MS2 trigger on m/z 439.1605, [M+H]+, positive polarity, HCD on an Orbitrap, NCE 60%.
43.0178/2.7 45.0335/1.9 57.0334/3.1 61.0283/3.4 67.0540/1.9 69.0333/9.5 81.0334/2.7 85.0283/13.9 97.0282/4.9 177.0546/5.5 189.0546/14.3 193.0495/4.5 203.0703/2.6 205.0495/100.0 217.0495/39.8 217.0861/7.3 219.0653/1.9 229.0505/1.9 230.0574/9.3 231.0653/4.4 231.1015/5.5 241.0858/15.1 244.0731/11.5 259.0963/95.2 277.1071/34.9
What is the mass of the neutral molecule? 438.1526. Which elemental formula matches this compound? C21H26O10. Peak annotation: 277.1071 C15H17O5+, 259.0963 C15H15O4+, 244.0731 C14H12O4+, 241.0858 C15H13O3+, 217.0495 C12H9O4+, 205.0495 C11H9O4+, 189.0546 C11H9O3+, 85.0283 C4H5O2+. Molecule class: Benzopyrans. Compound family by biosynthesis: Polyketides; Chromanes; Chromones. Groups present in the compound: phenol, alcohol, glycoside, benzene ring. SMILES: Cc1cc(=O)c2c(O)c3c(cc2o1)OC(C)(C)C(OC1OC(CO)C(O)C(O)C1O)C3. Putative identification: sec-o-Glucosylhamaudol. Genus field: Saposhnikovia.
